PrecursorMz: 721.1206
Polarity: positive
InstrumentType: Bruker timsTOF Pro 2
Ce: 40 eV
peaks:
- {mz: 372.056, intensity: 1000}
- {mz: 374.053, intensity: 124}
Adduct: [2M+Na]+
Formula: C13H19NO6S2
Rdbe: 5
